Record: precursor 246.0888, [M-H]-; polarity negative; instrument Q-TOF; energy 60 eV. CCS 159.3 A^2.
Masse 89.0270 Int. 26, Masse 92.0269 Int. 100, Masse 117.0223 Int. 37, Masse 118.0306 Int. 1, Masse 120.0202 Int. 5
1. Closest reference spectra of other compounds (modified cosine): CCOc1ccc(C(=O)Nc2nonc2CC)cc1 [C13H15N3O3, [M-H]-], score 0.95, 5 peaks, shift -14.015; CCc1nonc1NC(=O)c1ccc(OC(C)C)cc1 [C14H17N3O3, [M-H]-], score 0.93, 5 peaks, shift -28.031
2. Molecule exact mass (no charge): 247.0957
3. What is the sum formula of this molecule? C12H13N3O3
4. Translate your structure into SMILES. CCOc1ccc(C(=O)Nc2nonc2C)cc1
5. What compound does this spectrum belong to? 4-ethoxy-N-(4-methyl-1,2,5-oxadiazol-3-yl)benzamide
